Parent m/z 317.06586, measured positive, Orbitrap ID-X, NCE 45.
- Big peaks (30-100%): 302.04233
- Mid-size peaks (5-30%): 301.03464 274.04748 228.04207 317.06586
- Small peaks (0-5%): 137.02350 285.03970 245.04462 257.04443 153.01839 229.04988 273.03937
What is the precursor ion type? [M+H]+
What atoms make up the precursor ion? C16H13O7+
Annotation, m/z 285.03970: C15H9O6+
Which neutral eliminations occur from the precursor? CH3 (a methyl radical) to 302.04233; CH4O (methanol) to 285.03970
Chemical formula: C16H12O7
Q: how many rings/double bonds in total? 11
Q: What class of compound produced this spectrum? Flavonoids / O-methylated flavonoids
Biosynthesis-based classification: Shikimates and Phenylpropanoids / Flavonoids / Flavonols
Annotated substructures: phenol; methoxy; benzene ring
Write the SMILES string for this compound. COc1c(-c2ccc(O)c(O)c2)oc2cc(O)cc(O)c2c1=O
Identify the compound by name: 3-O-Methylquercetin
Natural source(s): Cistus laurifolius, Vitex polygama, Vellozia streptophylla, Solanum incanum and 63 more
